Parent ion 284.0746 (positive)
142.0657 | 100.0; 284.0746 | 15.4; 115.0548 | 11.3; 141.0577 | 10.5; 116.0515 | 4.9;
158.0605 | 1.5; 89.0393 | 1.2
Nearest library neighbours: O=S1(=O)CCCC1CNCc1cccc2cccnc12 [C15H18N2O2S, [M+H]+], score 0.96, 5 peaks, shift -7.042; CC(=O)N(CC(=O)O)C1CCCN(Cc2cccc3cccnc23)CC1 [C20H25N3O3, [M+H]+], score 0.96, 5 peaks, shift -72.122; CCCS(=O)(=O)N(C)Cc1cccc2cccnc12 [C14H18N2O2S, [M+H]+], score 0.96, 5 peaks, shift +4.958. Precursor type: [M+H]+. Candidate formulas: C14H7F2N5 (+1.3 ppm), C10H12F3NO5 (+2.0 ppm), C16H13NO2S (+2.2 ppm), C8H14F5NO2S (+2.8 ppm), C10H18ClNO4S (+10.0 ppm); 33 CHNOPSFCl formulas within 10 ppm. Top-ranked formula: C16H13NO2S. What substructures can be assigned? sulfone, benzene ring, pyridine. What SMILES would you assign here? O=S(=O)(Cc1cccc2cccnc12)c1ccccc1. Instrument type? Bruker timsTOF Pro 2. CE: stepped 20/40/60 eV. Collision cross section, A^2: 160.4.
